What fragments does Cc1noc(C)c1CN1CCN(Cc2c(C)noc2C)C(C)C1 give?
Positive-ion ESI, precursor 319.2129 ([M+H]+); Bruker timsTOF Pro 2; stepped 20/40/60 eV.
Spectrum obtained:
319.213	18
210.161	36
208.145	5
110.061	100
101.108	12
99.092	5
68.050	41
CCS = 183.0
